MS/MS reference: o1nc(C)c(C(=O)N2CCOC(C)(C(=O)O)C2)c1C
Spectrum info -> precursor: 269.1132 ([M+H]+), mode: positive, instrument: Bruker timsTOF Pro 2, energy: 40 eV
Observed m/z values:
mz	rel. int.	label
82.029	100	C4H4NO+
82.066	2	C5H8N+
97.029	3	C5H5O2+
100.076	12	C5H10NO+
124.040	66	C6H6NO2+
